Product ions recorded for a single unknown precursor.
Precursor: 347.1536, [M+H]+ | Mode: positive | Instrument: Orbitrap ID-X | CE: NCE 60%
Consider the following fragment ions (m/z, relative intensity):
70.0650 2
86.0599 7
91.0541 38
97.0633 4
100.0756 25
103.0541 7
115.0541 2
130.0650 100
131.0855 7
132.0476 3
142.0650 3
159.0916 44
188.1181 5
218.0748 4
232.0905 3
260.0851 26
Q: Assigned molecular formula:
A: C17H22N4O2S
Q: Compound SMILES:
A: Cn1c(CCc2ccccc2)nnc1SCC(=O)N1CCOCC1
Q: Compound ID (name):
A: 4-methyl-5-(2-phenylethyl)-4H-1,2,4-triazol-3-yl2-(4-morpholinyl)-2-oxoethylsulfide
